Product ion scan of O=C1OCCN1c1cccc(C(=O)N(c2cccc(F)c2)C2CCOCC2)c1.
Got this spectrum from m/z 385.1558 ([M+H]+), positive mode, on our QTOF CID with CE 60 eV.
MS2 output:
77.039 <0.128>;
79.055 <0.216>;
89.039 <0.040>;
90.035 <0.056>;
91.055 <1.000>;
105.034 <0.183>;
106.066 <0.665>;
107.013 <0.056>;
116.050 <0.191>;
117.058 <0.475>;
118.066 <0.250>;
119.049 <0.032>;
134.060 <0.412>;
162.055 <0.798>;
180.066 <0.075>;
190.051 <0.838>
